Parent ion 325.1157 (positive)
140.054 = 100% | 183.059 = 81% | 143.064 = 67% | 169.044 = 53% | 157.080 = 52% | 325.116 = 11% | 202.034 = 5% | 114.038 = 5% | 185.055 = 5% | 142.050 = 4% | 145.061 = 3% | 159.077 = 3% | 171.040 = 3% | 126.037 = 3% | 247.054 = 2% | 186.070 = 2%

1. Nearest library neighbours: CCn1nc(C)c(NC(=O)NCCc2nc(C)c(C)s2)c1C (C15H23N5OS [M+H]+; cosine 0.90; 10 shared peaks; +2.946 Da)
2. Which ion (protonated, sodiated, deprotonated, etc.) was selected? [M+H]+
3. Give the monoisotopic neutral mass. 324.1079
4. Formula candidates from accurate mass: C16H15F3N2O2 (-0.4 ppm), C13H19ClF6 (+1.5 ppm), C14H20N4OS2 (+1.8 ppm), C11H18F2N4O3S (+5.1 ppm), C18H16N2O4 (-8.0 ppm); 61 CHNOPSFCl formulas within 10 ppm
5. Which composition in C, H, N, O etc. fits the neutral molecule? C14H20N4OS2
6. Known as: 1-[1-(4-methyl-1,3-thiazol-2-yl)propyl]-3-[2-(1,3-thiazol-2-yl)propyl]urea
7. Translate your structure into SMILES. CCC(NC(=O)NCC(C)c1nccs1)c1nc(C)cs1
8. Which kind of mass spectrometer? Bruker timsTOF Pro 2
9. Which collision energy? 20 eV
10. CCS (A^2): 173.4
